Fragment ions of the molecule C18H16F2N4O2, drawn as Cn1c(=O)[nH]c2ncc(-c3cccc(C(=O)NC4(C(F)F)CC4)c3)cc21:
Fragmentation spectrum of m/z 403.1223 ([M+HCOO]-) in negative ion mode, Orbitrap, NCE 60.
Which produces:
44.9977  6
223.0744  44
226.0619  8
234.0549  4
249.0775  100
255.0640  10
274.0857  6
277.0721  6
289.1088  15
302.0804  4
317.1040  19
322.0873  4
337.1101  16
342.0927  7
357.1160  13
